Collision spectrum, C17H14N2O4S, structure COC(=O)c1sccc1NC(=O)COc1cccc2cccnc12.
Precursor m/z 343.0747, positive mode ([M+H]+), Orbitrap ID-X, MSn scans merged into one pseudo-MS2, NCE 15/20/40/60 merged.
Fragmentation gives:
51.023	4
75.023	7
77.038	2	C6H5+
91.054	2
95.049	5
119.049	4
128.049	49	C9H6N+
129.045	9
130.065	3	C9H8N+
146.060	15	C9H8NO+
158.060	100	C10H8NO+
186.055	45	C11H8NO2+
343.074	4	C17H15N2O4S+
